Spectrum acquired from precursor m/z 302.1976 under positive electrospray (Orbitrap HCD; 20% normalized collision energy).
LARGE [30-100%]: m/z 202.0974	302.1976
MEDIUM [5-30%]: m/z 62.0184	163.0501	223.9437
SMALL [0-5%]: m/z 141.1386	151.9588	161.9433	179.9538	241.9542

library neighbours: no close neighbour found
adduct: [M+H]+
neutral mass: 301.1903
candidate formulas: C16H23N5O (+0.2 ppm), C16H31NS2 (+1.8 ppm), C13H24FN5O2 (-3.6 ppm), C15H27NO5 (+4.7 ppm); 6 CHNOPSFCl formulas within 5 ppm
formula: C16H23N5O
precursor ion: C16H24N5O+
smiles: CC(CNC(=O)c1ccc2cc[nH]c2n1)N1CCN(C)CC1
